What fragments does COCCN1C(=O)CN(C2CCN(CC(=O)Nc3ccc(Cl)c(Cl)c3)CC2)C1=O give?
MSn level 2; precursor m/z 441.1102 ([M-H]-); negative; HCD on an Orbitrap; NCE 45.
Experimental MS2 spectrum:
41.9981; 3
125.0348; 6
156.0532; 14
157.0610; 100
159.9717; 37
169.0611; 6
228.9930; 3
252.1350; 2
283.0399; 24
441.1094; 4
